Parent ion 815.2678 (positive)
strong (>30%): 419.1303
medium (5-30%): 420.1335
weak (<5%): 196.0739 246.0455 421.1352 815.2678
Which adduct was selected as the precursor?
[2M+Na]+
Based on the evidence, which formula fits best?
C21H18F2N4O2
MS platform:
Bruker timsTOF Pro 2
Which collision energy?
20/40/60 eV combined
CCS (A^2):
278.2
